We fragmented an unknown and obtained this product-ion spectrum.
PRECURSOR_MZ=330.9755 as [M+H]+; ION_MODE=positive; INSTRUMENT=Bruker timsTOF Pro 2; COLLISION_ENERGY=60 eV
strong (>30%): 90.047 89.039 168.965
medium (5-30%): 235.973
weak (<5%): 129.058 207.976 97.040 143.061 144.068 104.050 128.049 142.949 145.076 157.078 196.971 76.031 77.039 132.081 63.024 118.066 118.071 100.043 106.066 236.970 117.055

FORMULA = C11H11BrN2O3S
RDBE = 7
GROUPS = aniline nitrogen, sulfonamide, benzene ring, aryl bromide
SMILES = Cc1ccc(Br)c(S(=O)(=O)Nc2cc(C)on2)c1
